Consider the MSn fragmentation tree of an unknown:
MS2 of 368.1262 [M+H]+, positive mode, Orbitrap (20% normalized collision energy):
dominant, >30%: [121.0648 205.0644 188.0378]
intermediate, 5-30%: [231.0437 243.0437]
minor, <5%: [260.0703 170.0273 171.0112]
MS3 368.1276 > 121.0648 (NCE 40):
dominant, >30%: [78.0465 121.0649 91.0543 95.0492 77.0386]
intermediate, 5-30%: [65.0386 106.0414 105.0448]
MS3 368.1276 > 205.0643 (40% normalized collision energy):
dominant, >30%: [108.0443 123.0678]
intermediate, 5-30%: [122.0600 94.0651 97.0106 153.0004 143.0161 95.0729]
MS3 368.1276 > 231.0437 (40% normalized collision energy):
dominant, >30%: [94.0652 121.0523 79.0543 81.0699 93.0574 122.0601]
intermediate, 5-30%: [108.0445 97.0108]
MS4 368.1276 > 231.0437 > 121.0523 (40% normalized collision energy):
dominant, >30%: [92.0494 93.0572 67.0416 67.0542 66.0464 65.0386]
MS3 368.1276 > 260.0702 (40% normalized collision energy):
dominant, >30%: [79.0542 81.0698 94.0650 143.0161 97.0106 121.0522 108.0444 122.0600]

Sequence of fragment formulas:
C16H22N3O5S+ -(C8H13N3O4S)-> C8H9O+
C16H22N3O5S+ -(C9H9NO2)-> C7H13N2O3S+
C16H22N3O5S+ -(C8H11NO)-> C8H11N2O4S+ -(CH4NO3S)-> C7H7NO+
C16H22N3O5S+ -(C7H8O)-> C9H14N3O4S+
1. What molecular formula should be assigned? C16H21N3O5S
2. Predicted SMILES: COc1ccc(CNC(=O)N2CC3(C2)C(C(N)=O)CCS3(=O)=O)cc1
